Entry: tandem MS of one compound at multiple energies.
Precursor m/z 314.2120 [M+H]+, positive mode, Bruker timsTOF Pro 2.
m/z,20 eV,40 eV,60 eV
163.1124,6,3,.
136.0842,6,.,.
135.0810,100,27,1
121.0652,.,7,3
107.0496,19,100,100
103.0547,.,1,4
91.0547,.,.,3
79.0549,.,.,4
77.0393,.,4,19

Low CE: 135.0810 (C9H11O+) most intense. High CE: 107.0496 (C7H7O+) most intense.
{"fragments": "135.0810 C9H11O+; 107.0496 C7H7O+; 77.0393 C6H5+", "formula": "C20H27NO2", "smiles": "CCOc1ccc(CNC(C)c2cccc(OC(C)C)c2)cc1"}
